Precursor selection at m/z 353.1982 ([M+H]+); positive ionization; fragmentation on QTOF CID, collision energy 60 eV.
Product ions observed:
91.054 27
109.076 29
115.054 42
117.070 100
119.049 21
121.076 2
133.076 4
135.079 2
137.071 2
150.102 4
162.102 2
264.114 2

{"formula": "C20H24N4O2", "groups": "secondary amine, benzene ring, pyrazole", "smiles": "Cc1ccc(-c2cnc(CNC3CCOC3c3cnn(C)c3C)o2)cc1"}
